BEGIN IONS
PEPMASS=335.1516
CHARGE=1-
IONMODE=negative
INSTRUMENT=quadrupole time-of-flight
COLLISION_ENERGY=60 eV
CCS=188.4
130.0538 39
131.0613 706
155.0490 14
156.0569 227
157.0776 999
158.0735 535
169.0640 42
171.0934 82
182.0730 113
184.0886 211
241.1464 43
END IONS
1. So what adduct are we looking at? [M-H]-
2. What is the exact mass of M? 336.1586
3. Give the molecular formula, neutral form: C19H20N4O2
4. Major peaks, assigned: 158.0735 C9H8N3-, 157.0776 C10H9N2-, 131.0613 C8H7N2-
5. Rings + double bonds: 12
6. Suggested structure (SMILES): Cc1ccc2ncnc(NC3CCN(C(=O)c4ccco4)CC3)c2c1
